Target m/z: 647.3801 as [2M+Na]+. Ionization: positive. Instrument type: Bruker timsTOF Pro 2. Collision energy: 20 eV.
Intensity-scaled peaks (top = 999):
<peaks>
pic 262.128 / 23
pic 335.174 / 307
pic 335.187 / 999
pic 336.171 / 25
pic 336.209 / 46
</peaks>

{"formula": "C18H24N4O"}
